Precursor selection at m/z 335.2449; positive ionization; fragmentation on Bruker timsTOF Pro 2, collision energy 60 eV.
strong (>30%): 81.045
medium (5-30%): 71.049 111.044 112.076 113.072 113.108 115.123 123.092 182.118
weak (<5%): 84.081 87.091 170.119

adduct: [M+H]+
formula: C18H30N4O2
groups: amide, tertiary amine, imidazole
smiles: CC(C)n1ccnc1CN1CCCN(C(=O)CC2CCCO2)CC1
